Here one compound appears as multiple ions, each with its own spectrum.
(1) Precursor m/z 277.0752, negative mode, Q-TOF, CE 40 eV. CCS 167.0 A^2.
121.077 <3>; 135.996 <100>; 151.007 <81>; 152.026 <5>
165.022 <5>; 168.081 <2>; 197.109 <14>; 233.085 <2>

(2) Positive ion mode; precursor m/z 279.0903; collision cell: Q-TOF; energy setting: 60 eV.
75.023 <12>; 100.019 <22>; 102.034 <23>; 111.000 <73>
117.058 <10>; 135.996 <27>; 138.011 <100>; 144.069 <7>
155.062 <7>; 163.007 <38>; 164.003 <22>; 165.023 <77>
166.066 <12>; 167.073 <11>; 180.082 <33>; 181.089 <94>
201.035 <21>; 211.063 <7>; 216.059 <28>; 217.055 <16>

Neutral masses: 278.0825 from 277.0752 as [M-H]-, 278.0830 from 279.0903 as [M+H]+.
Suggest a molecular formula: C14H15ClN2O2. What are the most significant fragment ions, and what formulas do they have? from the [M+H]+ precursor, 181.089 C13H11N+, 165.023 C8H6ClN2+, 163.007 C8H4ClN2+, 138.011 C7H5ClN+, 111.000 C6H4Cl+. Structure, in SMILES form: CC1(C(=O)O)CCN(c2ccc(Cl)cc2C#N)CC1.
